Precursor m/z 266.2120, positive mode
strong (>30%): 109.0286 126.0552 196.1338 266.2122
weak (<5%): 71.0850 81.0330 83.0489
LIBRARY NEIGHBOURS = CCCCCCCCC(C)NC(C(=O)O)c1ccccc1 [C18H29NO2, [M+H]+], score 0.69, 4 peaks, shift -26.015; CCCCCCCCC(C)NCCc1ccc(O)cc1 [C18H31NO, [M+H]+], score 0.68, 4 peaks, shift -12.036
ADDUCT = [M+H]+
FORMULA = C16H27NO2
PRECURSOR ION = C16H28NO2+
FRAGMENTS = 196.1338 C11H18NO2+; 126.0552 C6H8NO2+; 109.0286 C6H5O2+
SMILES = Cc1ccoc1C(=O)N(CC(C)(C)C)CC(C)(C)C
NAME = N,N-bis(2,2-dimethylpropyl)-3-methylfuran-2-carboxamide
INSTRUMENT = Bruker timsTOF Pro 2
COLLISION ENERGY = stepped 20/40/60 eV
CCS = 163.0
